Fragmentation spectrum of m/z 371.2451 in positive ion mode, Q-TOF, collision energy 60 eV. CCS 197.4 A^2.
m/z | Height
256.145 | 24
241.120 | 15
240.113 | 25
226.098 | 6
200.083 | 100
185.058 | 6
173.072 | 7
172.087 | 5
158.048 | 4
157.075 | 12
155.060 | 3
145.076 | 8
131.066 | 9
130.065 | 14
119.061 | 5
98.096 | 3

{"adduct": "[M+H]+", "formula": "C21H30N4O2", "fragments": "256.145 C15H18N3O+, 240.113 C14H14N3O+, 226.098 C13H12N3O+, 200.083 C11H10N3O+, 157.075 C10H9N2+", "smiles": "Cc1c(C(C)(C)C)nn(-c2ccccc2)c1NC(=O)N1CCC(C)(O)CC1"}
